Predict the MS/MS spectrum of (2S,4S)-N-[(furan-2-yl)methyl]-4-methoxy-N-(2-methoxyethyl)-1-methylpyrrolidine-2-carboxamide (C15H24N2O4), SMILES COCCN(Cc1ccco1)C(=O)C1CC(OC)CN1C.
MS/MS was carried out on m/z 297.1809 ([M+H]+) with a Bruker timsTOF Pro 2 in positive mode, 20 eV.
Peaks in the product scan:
{114.092 [100%]  297.182 [18%]  215.140 [10%]  82.066 [9%]  81.035 [4%]}
Ion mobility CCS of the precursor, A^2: 165.8
